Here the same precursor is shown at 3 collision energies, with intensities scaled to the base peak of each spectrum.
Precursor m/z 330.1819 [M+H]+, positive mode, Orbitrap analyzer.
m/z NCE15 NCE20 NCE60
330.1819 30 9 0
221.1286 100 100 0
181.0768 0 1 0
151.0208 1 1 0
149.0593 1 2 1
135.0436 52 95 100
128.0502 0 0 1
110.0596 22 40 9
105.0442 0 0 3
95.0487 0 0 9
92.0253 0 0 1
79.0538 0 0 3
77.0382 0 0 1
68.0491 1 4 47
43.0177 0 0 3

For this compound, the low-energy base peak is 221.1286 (C12H17N2O2+) and the high-energy base peak is 135.0436 (C8H7O2+).
Interpreted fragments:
221.1286 C12H17N2O2+, 135.0436 C8H7O2+, 110.0596 C6H8NO+, 68.0491 C4H6N+
Provide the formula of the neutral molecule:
C18H23N3O3
2D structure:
COc1ccccc1C(=O)N1CCN(Cc2c(C)noc2C)CC1
